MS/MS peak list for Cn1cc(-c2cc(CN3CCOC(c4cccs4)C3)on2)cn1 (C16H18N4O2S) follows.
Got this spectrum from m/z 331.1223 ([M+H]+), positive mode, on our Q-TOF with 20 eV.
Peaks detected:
```
96.045 <36>
97.012 <35>
109.076 <23>
110.072 <60>
134.072 <26>
148.085 <36>
162.067 <65>
169.056 <268>
177.114 <173>
182.064 <321>
191.093 <73>
205.109 <1000>
206.065 <25>
230.075 <138>
233.104 <70>
234.059 <35>
247.119 <32>
260.086 <26>
303.128 <27>
331.123 <933>
```
Ion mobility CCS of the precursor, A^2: 186.4
